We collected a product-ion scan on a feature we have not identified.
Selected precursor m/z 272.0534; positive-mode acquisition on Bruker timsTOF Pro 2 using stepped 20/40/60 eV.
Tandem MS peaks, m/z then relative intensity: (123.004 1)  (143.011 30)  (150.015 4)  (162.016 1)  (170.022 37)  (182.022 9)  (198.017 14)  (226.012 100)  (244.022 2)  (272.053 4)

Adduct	[M+H]+
Neutral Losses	C2H6O (ethanol) to 226.012
Formula	C12H8F3NO3
Smiles	CCOC(=O)c1c[nH]c2c(F)c(F)c(F)cc2c1=O
